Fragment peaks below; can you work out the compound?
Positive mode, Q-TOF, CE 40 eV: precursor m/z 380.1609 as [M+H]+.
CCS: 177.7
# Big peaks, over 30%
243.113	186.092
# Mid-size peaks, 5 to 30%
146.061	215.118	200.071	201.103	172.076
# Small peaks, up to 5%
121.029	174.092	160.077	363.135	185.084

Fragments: 243.113 C14H15N2O2+; 186.092 C12H12NO+; 146.061 C9H8NO+
Formula: C21H21N3O4
Rdbe: 13
Smiles: O=C(N)c1ccc(OCC(=O)N2CCCC(c3nc4ccccc4o3)C2)cc1
Name: 4-{2-[3-(1,3-benzoxazol-2-yl)piperidin-1-yl]-2-oxoethoxy}benzamide
